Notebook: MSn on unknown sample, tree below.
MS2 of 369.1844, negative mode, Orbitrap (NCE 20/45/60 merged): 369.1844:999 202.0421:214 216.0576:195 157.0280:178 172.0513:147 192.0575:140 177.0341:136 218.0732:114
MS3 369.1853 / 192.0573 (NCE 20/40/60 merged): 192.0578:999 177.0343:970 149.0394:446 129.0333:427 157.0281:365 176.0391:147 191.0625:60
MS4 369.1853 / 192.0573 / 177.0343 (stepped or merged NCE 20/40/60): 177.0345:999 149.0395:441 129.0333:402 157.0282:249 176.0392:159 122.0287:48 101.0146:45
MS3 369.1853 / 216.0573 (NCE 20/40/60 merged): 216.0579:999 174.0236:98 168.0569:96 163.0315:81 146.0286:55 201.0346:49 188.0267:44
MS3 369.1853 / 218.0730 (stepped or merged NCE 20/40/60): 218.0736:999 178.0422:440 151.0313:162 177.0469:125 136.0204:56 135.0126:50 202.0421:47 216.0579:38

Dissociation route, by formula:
C19H22FN6O-, minus C10H15N3 gives C9H7FN3O-, minus CH3 gives C8H4FN3O-
C19H22FN6O-, minus C8H13N3 gives C11H9FN3O-
{"adduct": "[M-H]-", "formula": "C19H23FN6O", "smiles": "Cc1cc(N2CCCC(Nc3ncnc4c(F)c(OC)ccc34)C2)n(C)n1"}
